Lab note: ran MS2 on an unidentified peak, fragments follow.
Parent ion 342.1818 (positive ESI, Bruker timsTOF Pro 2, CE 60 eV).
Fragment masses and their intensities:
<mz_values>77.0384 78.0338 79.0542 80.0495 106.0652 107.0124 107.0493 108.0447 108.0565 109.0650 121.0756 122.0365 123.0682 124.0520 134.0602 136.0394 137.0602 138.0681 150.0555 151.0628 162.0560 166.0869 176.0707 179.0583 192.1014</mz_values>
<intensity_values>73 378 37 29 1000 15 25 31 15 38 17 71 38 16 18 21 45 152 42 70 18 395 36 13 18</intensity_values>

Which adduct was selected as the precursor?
[M+H]+
Based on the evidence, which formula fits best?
C19H23N3O3
Present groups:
lactam; methoxy; secondary amine; benzene ring; pyridine
SMILES:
COc1cc(OC)cc(N2CCC(NC(C)c3ccccn3)C2=O)c1
